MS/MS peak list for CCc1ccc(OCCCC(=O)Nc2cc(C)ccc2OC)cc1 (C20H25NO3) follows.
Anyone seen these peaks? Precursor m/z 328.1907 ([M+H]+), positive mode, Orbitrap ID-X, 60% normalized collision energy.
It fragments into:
69.033 100 C4H5O+
149.047 71 C8H7NO2+
138.091 69 C8H12NO+
135.080 63 C9H11O+
123.068 62 C7H9NO+
136.075 43 C8H10NO+
108.081 40 C7H10N+
117.070 35 C9H9+
206.117 30 C12H16NO2+
164.070 19 C9H10NO2+
107.049 19 C7H7O+
147.067 17 C9H9NO+
